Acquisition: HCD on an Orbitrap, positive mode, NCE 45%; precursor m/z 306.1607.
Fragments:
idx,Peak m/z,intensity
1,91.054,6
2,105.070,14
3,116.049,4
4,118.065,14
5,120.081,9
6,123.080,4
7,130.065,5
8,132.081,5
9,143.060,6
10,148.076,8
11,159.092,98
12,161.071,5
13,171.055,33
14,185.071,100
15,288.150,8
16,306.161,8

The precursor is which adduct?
[M+H]+
Q: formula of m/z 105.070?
C8H9+
Neutral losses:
H2O (water) to 288.150
Molecular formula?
C19H19N3O
double_bond_equivalents:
12
Structure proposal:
Cc1ccc(C)c(NC(=O)c2cc(C)nn2-c2ccccc2)c1
What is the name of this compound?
N-(2,5-dimethylphenyl)-3-methyl-1-phenyl-1H-pyrazole-5-carboxamide
